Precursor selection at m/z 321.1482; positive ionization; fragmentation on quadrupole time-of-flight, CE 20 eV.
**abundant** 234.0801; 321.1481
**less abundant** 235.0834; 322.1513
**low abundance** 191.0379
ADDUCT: [M+H]+
FORMULA: C16H21ClN4O
SMILES: CN(C)C(=O)CCN1CCN(c2ccc(C#N)cc2Cl)CC1
